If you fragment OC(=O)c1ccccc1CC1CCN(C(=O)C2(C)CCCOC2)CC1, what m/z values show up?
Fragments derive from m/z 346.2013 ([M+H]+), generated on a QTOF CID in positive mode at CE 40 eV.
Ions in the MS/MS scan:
m/e  Int. (%)  assignment
99.080  100  C6H11O+
129.070  6  C10H9+
184.112  6  C13H14N+
157.101  6  C12H13+
81.070  5  C6H9+
202.123  5  C13H16NO+
220.134  4  C13H18NO2+
218.118  4  C13H16NO2+
155.086  4  C12H11+
232.135  2  C14H18NO2+
